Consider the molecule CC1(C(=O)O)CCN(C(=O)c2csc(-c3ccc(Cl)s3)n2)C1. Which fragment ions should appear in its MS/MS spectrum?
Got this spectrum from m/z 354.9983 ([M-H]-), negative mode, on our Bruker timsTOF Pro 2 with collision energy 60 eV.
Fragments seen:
Intense: [80.9794; 116.9566; 123.9441; 199.9396]
Moderate: [81.9749; 88.0186; 105.9746; 168.0477]
Faint: [84.9744; 162.9546]
